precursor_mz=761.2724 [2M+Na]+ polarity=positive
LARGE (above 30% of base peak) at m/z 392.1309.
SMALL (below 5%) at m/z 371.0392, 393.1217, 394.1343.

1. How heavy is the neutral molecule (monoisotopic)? 369.1413
2. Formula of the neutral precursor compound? C16H18F3N5O2
3. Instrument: Bruker timsTOF Pro 2
4. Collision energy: 40 eV
5. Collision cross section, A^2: 255.7
